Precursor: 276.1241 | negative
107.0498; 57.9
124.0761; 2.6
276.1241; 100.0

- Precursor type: [M-H]-
- Mass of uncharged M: 277.1314
- Formula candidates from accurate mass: C15H19NO4 (-0.1 ppm), C13H21F2NOS (+0.7 ppm), C10H20ClN5O2 (+3.0 ppm), C9H20N5O3P (+3.6 ppm), C16H20FNS (+4.8 ppm); 10 CHNOPSFCl formulas within 5 ppm
- Top-ranked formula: C15H19NO4
- Which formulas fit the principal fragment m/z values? 107.0498 C7H7O-
- Degrees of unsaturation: 7
- SMILES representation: CC1CCC(C(=O)O)CN1C(=O)OCc1ccccc1
- MS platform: Orbitrap ID-X
- Collision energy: NCE 20%
